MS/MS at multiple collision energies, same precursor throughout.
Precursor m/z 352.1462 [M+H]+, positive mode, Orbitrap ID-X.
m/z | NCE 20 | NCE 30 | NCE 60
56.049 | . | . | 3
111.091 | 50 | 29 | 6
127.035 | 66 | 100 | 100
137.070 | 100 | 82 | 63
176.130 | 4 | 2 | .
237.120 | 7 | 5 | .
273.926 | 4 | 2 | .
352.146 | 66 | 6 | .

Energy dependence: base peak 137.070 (C7H9N2O+) at low CE -> 127.035 (C7H5F2+) at high CE.
Question: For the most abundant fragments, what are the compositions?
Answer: 137.070 C7H9N2O+; 127.035 C7H5F2+; 111.091 C6H11N2+
Question: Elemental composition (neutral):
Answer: C17H19F2N3O3
Question: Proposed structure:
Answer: Cc1nn(C)c(C)c1C(=O)N(CCC(=O)O)Cc1ccc(F)c(F)c1
